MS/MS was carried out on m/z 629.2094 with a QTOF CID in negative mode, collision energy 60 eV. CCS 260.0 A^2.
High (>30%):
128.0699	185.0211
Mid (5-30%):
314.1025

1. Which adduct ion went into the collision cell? [2M-H]-
2. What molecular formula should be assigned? C15H16F3NO3
3. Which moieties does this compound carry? carboxylic acid; amide; benzene ring; piperidine; trifluoromethyl
4. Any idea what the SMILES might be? O=C(O)C1CCN(C(=O)Cc2ccc(C(F)(F)F)cc2)CC1
